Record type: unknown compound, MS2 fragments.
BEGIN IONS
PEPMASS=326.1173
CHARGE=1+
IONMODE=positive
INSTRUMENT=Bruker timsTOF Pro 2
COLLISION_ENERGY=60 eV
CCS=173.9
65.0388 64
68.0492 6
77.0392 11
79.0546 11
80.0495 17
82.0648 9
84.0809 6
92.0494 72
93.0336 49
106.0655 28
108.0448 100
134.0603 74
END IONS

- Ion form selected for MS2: [M+H]+
- Molecular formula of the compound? C14H19N3O4S
- Output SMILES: CC(=O)Nc1ccc(S(=O)(=O)N2CCC(C(N)=O)CC2)cc1
